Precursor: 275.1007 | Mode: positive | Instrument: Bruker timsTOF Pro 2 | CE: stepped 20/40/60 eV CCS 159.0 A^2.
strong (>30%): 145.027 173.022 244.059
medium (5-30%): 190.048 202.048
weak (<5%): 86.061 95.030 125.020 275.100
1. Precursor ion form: [M+H]+
2. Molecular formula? C12H13F3N2O2
3. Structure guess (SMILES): CNC(=O)CCNC(=O)c1ccc(C(F)(F)F)cc1
